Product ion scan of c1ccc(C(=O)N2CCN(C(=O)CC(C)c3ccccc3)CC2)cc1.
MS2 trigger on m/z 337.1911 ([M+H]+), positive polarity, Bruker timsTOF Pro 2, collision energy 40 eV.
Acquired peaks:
30-100% | 105.034 [C7H5O+]	105.070 [C8H9+]
5-30% | 77.039 [C6H5+]	191.119 [C11H15N2O+]
0-5% | 91.054 [C7H7+]	148.076 [C9H10NO+]
